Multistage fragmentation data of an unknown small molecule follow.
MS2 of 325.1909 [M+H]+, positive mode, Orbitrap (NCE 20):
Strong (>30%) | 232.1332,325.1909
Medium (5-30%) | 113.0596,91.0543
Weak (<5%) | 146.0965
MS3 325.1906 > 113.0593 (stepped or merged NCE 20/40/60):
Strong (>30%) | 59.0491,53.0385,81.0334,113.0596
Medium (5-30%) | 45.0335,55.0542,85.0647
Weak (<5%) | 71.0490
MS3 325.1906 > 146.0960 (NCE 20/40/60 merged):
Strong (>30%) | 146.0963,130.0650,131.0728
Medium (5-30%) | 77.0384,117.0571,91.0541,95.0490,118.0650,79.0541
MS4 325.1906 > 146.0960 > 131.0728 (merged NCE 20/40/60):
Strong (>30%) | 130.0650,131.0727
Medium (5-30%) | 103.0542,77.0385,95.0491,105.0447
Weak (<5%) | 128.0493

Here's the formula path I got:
C20H25N2O2+ -(C14H16N2)-> C6H9O2+
C20H25N2O2+ -(C10H13NO2)-> C10H12N+ -(CH3)-> C9H9N+
Neutral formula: C20H24N2O2. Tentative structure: COC(=O)C1(Nc2ccccc2)CCN(Cc2ccccc2)CC1.
